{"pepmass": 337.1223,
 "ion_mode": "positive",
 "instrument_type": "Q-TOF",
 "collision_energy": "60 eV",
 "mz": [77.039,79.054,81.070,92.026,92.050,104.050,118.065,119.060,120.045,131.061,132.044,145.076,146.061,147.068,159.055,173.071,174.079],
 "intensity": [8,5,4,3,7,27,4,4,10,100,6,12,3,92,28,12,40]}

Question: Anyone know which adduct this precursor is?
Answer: [M+H]+
Question: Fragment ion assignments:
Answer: 174.079 C10H10N2O+, 173.071 C10H9N2O+, 159.055 C9H7N2O+, 145.076 C9H9N2+, 131.061 C8H7N2+, 92.050 C6H6N+, 79.054 C6H7+, 77.039 C6H5+
Question: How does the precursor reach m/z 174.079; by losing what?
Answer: C6H11O3S
Question: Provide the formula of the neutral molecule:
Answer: C16H20N2O4S
Question: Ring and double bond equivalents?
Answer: 8
Question: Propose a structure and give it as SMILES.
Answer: Cc1cnc(-c2cccc(NS(=O)(=O)CC3CCCCO3)c2)o1
